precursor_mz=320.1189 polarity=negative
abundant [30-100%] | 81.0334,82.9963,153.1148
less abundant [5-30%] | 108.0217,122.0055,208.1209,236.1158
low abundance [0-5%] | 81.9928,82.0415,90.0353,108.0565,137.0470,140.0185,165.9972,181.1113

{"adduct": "[M-H]-", "formula": "C14H19N5O2S", "smiles": "CN(C)CCn1ccc(NC(=O)CNC(=O)c2cccs2)n1", "instrument": "Bruker timsTOF Pro 2", "collision_energy": "40 eV", "ccs": "185.4"}
